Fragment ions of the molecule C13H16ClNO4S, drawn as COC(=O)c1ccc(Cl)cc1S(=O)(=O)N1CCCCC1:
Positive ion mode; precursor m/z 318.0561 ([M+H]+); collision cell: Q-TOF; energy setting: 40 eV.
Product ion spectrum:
INTENSE: 232.9680,229.9683,202.9575,169.0060,138.9956
MODERATE: 217.9683,199.9579,166.0041,153.9818,125.9871,111.0001,84.0807,77.0388,69.0699
Collision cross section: 162.9
